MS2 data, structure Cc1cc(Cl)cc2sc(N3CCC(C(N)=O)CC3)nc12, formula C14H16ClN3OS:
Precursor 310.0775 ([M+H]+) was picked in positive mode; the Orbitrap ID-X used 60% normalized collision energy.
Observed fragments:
211.0094:1.00
237.0252:0.25
265.0565:0.13
183.9985:0.07
55.0542:0.05
67.0542:0.03
197.0063:0.02
210.0141:0.02
293.0517:0.02
